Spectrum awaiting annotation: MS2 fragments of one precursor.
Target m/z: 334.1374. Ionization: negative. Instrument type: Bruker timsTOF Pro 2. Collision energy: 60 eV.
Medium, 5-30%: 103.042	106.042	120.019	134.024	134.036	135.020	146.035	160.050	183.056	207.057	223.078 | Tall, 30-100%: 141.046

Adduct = [M-H]-
Formula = C17H19F2N3O2
Smiles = CCC1CCC(C(=O)Nc2cnn(-c3ccccc3)c2C(F)F)O1
